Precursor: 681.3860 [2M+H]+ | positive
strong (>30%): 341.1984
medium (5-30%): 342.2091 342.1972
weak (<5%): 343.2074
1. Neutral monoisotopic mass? 340.1899
2. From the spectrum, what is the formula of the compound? C19H24N4O2
3. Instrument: Bruker timsTOF Pro 2
4. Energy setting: 20 eV
5. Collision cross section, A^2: 252.2
